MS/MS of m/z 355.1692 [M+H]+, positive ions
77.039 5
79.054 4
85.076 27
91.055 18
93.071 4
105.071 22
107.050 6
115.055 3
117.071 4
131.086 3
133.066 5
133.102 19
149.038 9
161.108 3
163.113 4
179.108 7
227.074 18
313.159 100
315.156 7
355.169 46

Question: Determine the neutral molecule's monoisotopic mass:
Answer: 354.1613
Question: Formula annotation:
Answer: C17H26N2O4S
Question: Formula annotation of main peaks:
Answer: 313.159 C15H25N2O3S+; 227.074 C11H15O3S+; 133.102 C10H13+; 107.050 C7H7O+; 91.055 C7H7+; 85.076 C4H9N2+; 79.054 C6H7+; 77.039 C6H5+
Question: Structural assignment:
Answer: COc1ccc(C(C)(C)C)cc1S(=O)(=O)N1CCN(C(C)=O)CC1
Question: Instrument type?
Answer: Bruker timsTOF Pro 2
Question: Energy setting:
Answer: stepped 20/40/60 eV
Question: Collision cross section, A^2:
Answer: 187.6
